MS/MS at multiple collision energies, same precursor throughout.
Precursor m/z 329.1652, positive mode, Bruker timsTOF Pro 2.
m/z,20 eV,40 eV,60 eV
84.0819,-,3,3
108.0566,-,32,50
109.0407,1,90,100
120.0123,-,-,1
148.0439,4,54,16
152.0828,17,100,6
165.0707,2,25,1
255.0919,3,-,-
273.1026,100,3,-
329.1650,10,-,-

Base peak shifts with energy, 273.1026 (C10H17N4O3S+) first, then 109.0407 (C5H5N2O+) at the top of the ramp.
adduct	[M+H]+
fragments	273.1026 C10H17N4O3S+, 152.0828 C7H10N3O+, 148.0439 C5H10NO2S+, 109.0407 C5H5N2O+, 108.0566 C5H6N3+
formula	C14H24N4O3S
smiles	C1CCS(=O)(=O)N1CCNC(=O)c1cc(C)n(C(C)(C)C)n1
